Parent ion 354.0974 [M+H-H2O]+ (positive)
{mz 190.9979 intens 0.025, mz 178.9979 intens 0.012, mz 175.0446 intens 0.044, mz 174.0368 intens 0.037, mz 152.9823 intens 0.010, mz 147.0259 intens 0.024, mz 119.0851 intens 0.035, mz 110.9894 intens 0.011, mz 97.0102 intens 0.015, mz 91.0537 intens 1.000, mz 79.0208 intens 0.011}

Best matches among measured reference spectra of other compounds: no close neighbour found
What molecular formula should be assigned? C20H21NO2S2
Major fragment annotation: 119.0851 C9H11+, 91.0537 C7H7+
Structure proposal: CCC(C(=O)NCc1ccc(C(O)c2ccsc2)s1)c1ccccc1
Instrument: Orbitrap ID-X
CE: 60% (normalized)
